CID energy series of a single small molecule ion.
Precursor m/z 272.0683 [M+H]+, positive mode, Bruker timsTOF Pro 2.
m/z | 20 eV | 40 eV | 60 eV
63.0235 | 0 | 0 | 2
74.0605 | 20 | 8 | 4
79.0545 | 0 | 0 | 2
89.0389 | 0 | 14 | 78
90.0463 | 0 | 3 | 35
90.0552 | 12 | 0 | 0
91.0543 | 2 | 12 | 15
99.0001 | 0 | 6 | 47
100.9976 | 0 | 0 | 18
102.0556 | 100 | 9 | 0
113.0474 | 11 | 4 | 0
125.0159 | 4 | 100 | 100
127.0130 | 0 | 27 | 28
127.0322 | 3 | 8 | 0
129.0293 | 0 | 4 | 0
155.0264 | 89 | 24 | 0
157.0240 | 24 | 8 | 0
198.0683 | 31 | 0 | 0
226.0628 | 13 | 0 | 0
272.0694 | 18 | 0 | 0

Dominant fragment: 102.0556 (C4H8NO2+) at low energy, 125.0159 (C7H6Cl+) at high energy.
fragments	226.0628 C11H13ClNO2+, 198.0683 C10H13ClNO+, 155.0264 C8H8ClO+, 125.0159 C7H6Cl+, 113.0474 C5H7NO2+, 102.0556 C4H8NO2+, 99.0001 C5H4Cl+, 91.0543 C7H7+
formula	C12H14ClNO4
smiles	Cc1cc(Cl)ccc1OCC(=O)N(C)CC(=O)O
